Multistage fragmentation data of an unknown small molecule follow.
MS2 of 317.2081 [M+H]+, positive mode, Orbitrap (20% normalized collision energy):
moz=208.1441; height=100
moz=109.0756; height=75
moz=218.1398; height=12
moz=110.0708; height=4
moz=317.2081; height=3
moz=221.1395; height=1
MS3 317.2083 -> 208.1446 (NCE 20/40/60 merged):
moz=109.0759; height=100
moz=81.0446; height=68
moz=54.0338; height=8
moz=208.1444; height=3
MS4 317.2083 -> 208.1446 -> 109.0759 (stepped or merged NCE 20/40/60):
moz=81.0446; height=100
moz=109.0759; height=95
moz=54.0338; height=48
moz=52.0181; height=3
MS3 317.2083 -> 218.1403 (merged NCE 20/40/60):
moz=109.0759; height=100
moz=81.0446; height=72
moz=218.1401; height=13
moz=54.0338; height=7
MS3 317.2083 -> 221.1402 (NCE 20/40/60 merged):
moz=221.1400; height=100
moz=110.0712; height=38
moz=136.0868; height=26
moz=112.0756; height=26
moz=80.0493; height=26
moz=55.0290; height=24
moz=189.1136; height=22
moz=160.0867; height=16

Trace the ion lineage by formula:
C16H25N6O+ -(C5H7N3)-> C11H18N3O+ -(C5H9NO)-> C6H9N2+
C16H25N6O+ -(C5H8N2)-> C11H17N4O+
Composition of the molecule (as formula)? C16H24N6O. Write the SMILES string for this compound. CCn1cc(CN2CC(OC)CC2c2nnc3n2CCC3)cn1.
